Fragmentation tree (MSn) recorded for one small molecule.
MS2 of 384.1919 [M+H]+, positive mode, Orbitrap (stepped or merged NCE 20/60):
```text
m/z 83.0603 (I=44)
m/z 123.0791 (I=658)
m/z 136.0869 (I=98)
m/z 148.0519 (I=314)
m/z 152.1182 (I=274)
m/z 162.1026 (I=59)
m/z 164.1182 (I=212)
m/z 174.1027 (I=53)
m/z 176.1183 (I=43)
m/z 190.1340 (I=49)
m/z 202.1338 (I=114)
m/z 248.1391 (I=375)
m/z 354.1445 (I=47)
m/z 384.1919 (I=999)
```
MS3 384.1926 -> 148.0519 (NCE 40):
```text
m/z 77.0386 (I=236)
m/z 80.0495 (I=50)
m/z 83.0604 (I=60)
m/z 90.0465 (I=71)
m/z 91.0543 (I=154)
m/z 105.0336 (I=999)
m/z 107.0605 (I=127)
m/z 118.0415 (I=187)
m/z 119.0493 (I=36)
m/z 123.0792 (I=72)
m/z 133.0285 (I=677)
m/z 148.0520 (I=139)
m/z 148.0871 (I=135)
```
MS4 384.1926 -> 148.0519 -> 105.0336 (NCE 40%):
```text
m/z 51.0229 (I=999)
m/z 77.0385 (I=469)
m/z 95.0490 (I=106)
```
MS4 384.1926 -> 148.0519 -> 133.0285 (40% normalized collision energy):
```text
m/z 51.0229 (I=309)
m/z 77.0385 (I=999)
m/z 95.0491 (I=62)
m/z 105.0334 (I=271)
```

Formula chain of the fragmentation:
C21H26N3O4+ -(C12H18N3O2)-> C9H8O2+ -(C2H3O)-> C7H5O+
C21H26N3O4+ -(C12H18N3O2)-> C9H8O2+ -(CH3)-> C8H5O2+
formula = C21H25N3O4
smiles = CCCc1nc(C)cc(N2CC3c4cccc(OC)c4OCC3(C(=O)O)C2)n1
